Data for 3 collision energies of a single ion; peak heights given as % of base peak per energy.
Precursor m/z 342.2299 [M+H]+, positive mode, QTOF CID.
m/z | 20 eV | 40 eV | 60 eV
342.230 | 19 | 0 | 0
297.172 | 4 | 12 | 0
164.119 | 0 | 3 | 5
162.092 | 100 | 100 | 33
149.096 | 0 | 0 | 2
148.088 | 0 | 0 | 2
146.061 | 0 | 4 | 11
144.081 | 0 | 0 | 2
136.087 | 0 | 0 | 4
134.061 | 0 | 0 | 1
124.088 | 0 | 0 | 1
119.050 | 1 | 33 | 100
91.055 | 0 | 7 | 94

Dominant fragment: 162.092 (C10H12NO+) at low energy, 119.050 (C8H7O+) at high energy.
FORMULA: C19H27N5O
SMILES: CCc1nc(C2CCN(C(=O)c3ccccc3CN(C)C)CC2)n[nH]1
